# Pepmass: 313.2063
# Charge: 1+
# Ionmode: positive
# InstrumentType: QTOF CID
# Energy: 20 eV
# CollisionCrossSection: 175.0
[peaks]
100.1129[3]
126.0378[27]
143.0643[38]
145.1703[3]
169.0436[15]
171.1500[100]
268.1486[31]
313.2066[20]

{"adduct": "[M+H]+", "formula": "C15H28N4OS", "groups": "tertiary amine; urea; thiazole", "smiles": "CCC(CC)(CNC(=O)NC(C)c1nc(C)cs1)N(C)C"}
